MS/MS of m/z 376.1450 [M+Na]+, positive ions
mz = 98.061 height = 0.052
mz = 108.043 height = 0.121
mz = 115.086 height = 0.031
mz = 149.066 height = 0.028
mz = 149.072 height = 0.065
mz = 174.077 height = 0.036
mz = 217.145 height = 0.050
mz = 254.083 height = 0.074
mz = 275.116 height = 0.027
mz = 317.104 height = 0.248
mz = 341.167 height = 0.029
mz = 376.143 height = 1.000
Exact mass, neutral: 353.1551
So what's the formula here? C17H21F2N3O3
Annotated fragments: 317.104 C15H16F2N2NaO2+; 108.043 C6H6NO+; 98.061 C5H8NO+
Structure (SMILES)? CNC(=O)C1CCCN1C(=O)CC(NC(C)=O)c1c(F)cccc1F
Give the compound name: 1-[3-(2,6-difluorophenyl)-3-acetamidopropanoyl]-N-methylpyrrolidine-2-carboxamide
Instrument: Bruker timsTOF Pro 2
CE: 40 eV
CCS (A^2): 184.6
